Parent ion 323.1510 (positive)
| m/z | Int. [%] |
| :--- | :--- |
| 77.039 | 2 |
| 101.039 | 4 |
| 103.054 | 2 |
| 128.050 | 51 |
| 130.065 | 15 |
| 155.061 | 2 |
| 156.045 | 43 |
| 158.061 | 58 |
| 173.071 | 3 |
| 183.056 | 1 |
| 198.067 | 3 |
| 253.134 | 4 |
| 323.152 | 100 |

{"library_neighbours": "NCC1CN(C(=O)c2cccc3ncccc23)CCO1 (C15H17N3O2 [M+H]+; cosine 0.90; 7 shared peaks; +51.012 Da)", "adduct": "[M+H]+", "neutral_mass": "322.1430", "candidate_formulas": "C11H18N10S (+0.2 ppm), C18H18N4O2 (+2.3 ppm), C18H26OS2 (+3.8 ppm), C16H28Cl2O2 (-9.0 ppm), C12H23ClN4O4 (+9.1 ppm); 39 CHNOPSFCl formulas within 10 ppm", "formula": "C18H18N4O2", "fragments": "253.134 C16H17N2O+, 158.061 C10H8NO+, 156.045 C10H6NO+, 130.065 C9H8N+, 128.050 C9H6N+", "diagnostic_ions": "77.039 = phenyl", "rdbe": "12", "smiles": "O=C(c1cccc2ncccc12)N1CCCCCC1c1ncon1", "name": "5-[2-(1,2,4-oxadiazol-3-yl)azepane-1-carbonyl]quinoline", "instrument": "Bruker timsTOF Pro 2", "collision_energy": "stepped 20/40/60 eV", "ccs": "175.4"}
